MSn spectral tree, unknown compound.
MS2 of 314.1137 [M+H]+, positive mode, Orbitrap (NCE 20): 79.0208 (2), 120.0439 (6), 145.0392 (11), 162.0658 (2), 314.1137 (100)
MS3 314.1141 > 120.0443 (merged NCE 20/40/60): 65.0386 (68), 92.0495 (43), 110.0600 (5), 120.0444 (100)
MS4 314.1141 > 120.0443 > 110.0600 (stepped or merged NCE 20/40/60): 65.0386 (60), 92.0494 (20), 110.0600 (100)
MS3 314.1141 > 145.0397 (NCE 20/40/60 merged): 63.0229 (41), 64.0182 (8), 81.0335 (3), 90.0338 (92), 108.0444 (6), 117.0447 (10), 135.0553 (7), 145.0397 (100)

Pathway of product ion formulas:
C16H16N3O4+ -(C8H11NO3)-> C8H5N2O+
- Proposed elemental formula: C16H15N3O4
- Molecular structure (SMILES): NC(N)=Nc1ccc(C(=O)Oc2ccc(CC(=O)O)cc2)cc1
